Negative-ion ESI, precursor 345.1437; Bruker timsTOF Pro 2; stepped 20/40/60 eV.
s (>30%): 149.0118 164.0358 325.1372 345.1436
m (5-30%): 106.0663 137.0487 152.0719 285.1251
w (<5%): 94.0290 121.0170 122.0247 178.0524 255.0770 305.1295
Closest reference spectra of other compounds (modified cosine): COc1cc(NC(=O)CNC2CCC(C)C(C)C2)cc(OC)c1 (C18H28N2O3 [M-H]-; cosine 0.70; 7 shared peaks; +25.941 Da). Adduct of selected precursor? [M-H]-. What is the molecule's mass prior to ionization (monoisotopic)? 346.1504. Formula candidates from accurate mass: C9H21F3N8OS (-0.4 ppm), C16H21F3N2O3 (+1.6 ppm), C10H26N4O7S (-3.6 ppm), C18H22N2O5 (-5.5 ppm); 64 CHNOPSFCl formulas within 10 ppm. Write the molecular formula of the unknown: C16H21F3N2O3. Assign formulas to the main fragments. 325.1372 C16H19F2N2O3-; 164.0358 C8H6NO3-; 137.0487 C7H7NO2-. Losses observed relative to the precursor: FH (hydrogen fluoride) to 325.1372. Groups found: amide; methoxy; tertiary amine; benzene ring; piperidine; trifluoromethyl. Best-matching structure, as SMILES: O(C)c1cc(NC(=O)CN2CCCC(C(F)(F)F)C2)cc(OC)c1.
